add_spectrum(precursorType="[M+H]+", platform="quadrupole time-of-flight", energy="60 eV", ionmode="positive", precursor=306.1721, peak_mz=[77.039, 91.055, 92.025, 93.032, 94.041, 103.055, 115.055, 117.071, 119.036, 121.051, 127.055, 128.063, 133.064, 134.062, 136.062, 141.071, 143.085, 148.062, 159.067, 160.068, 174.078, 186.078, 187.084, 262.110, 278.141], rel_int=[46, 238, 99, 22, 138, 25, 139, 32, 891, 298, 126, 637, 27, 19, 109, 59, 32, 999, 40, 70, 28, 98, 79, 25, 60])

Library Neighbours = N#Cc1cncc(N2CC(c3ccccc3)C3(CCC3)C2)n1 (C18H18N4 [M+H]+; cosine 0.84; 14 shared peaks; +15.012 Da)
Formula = C18H19N5
Diagnostic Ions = 136.062 = protonated adenine, 91.055 = benzyl/tropylium
Rdbe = 12
Smiles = c1ccc(C2CN(c3ncnc4nc[nH]c34)CC23CCC3)cc1
Name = 6-{8-phenyl-6-azaspiro[3.4]octan-6-yl}-7H-purine
